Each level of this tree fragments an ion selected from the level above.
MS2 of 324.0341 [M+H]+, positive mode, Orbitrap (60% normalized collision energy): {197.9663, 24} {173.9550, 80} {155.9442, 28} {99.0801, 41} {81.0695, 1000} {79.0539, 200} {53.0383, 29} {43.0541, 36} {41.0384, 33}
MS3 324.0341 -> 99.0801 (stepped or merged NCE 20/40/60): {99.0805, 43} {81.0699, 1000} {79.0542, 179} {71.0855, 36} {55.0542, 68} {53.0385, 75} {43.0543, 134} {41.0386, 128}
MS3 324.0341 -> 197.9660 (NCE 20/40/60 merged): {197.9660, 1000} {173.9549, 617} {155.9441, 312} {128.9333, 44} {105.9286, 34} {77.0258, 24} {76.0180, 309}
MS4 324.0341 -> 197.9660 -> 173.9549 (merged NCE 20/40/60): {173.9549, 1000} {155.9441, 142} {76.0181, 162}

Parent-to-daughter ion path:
C13H15BrN3O2+ -(C7H4BrN3O)-> C6H11O+
C13H15BrN3O2+ -(C7H10O2)-> C6H5BrN3+
Formula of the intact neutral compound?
C13H14BrN3O2
Propose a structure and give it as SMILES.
n1cc(Br)ccc1-c1noc(C2CCC(C)(C)O2)n1
